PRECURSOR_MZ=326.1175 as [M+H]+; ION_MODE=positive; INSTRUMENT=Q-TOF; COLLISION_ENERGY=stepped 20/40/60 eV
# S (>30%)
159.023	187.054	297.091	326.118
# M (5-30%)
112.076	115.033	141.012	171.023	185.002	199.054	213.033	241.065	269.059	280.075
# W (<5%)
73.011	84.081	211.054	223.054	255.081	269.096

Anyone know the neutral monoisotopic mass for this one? 325.1096
Candidate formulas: C14H19N3O4S (+1.8 ppm), C13H24ClNO4S (-3.8 ppm), C9H19F4N3O3S (+5.8 ppm), C10H21ClN5O3P (+9.7 ppm); 55 CHNOPSFCl formulas within 10 ppm
What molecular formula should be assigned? C14H19N3O4S
What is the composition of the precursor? C14H20N3O4S+
For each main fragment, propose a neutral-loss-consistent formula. 297.091 C13H17N2O4S+; 213.033 C8H9N2O3S+; 187.054 C7H11N2O2S+; 185.002 C6H5N2O3S+; 112.076 C6H10NO+
Can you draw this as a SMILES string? CCOC(=O)c1sc(NC(=O)C2(C)CCC(=O)NC2)nc1C
